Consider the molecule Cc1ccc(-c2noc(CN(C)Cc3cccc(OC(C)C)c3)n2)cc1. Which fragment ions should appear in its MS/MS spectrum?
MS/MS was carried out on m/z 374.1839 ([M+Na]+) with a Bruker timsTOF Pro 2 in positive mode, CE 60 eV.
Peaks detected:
Dominant, 30-100%: 107.0456,107.0483 [C7H7O+]
Intermediate, 5-30%: 149.1028
CCS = 188.8
